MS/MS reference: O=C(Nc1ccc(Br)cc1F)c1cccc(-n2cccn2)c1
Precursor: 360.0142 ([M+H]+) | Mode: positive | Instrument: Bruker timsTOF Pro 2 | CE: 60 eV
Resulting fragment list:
peak_mz Int.
77.0396 0.036
89.0394 0.176
91.0552 0.049
102.0342 0.021
104.0501 0.023
109.0333 0.041
115.0547 0.051
116.0500 1.000
117.0487 0.403
118.0656 0.051
142.0535 0.385
143.0609 0.979
145.0759 0.039
160.9404 0.340
167.9441 0.027
171.0557 0.116
187.9514 0.414
